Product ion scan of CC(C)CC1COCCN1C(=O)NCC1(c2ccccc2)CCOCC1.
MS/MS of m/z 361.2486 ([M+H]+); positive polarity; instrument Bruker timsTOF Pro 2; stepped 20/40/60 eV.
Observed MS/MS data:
abundant (30-100%): 144.139 [C8H18NO+],361.249 [C21H33N2O3+],114.055 [C5H8NO2+],83.086 [C6H11+] | less abundant (5-30%): 170.118 [C9H16NO2+],88.040 [C3H6NO2+],86.061 [C4H8NO+] | low abundance (0-5%): 70.029 [C3H4NO+]
Collision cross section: 187.0
